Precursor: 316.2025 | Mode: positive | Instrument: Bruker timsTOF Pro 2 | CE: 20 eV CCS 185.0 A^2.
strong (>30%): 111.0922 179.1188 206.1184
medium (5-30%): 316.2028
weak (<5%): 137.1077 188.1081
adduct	[M+H]+
neutral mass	315.1947
precursor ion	C18H26N3O2+
fragments	206.1184 C12H16NO2+, 179.1188 C10H15N2O+, 111.0922 C6H11N2+
formula	C18H25N3O2
rdbe	8
groups	amide, benzene ring, pyrazole
smiles	CCOc1ccc(NC(=O)CC(C)n2nc(C)c(C)c2C)cc1
